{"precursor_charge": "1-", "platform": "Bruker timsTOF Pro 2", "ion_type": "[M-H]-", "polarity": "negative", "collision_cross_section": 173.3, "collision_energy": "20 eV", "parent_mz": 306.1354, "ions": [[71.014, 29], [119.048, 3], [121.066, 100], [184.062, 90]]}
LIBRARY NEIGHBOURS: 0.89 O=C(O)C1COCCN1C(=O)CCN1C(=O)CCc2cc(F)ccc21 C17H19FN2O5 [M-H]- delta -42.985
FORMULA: C16H21NO5
FRAGMENTS: 184.062 C8H10NO4-; 121.066 C8H9O-; 71.014 C3H3O2-
SMILES: Cc1ccc(OCCC(=O)N2CCOCC2C(=O)O)cc1C
